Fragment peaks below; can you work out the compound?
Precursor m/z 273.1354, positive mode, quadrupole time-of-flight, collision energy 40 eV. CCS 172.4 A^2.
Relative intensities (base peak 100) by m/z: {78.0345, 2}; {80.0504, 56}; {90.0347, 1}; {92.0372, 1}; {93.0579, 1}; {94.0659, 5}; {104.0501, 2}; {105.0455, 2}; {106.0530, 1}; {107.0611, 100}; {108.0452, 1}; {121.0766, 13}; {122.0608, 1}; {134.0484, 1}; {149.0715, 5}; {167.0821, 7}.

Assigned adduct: [M+H]+. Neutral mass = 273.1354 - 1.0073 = 272.1281 Da.
Accurate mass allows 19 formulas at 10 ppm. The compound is C14H16N4O2 (+2.9 ppm, 9 rings plus double bonds).
Identify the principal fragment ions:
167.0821 C8H11N2O2+, loss of C6H6N2
149.0715 C8H9N2O+, loss of C6H8N2O
121.0766 C7H9N2+, loss of C7H8N2O2
107.0611 C6H7N2+, loss of C8H10N2O2
94.0659 C6H8N+, loss of C8H9N3O2
80.0504 C5H6N+, loss of C9H11N3O2
Cleavage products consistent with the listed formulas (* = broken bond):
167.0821 *C(*)C(=O)Nc1ncccc1CO
149.0715 *C(=O)C1CC1c1cnn(C)c1
121.0766 *C1CC1c1cnn(C)c1
94.0659 *Cc1cccnc1*
Hence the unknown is Cn1cc(C2CC2C(=O)Nc2ncccc2CO)cn1, corresponding to C14H16N4O2.
Because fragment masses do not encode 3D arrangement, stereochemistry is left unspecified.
